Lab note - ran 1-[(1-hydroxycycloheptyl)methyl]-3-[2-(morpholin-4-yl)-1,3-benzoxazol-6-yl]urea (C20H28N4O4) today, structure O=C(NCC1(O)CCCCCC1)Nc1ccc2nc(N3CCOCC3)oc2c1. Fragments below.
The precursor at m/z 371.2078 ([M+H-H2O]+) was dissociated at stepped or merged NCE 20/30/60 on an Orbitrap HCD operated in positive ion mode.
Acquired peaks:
> 30 % | 126.128 [C8H16N+], 246.089 [C12H12N3O3+], 67.054 [C5H7+], 371.208 [C20H27N4O3+]
5–30 % | 109.102 [C8H13+], 202.062 [C10H8N3O2+], 275.115 [C13H15N4O3+], 218.094
